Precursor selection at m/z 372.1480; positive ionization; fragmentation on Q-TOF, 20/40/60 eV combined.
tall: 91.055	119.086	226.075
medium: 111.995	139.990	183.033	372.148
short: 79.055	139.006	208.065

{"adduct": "[M+H]+", "formula": "C20H22ClN3O2", "fragments": "226.075 C10H13ClN3O+; 183.033 C8H8ClN2O+; 119.086 C9H11+", "smiles": "CC(C)(C(=O)N1CCN(C(=O)c2ccc(Cl)cn2)CC1)c1ccccc1"}
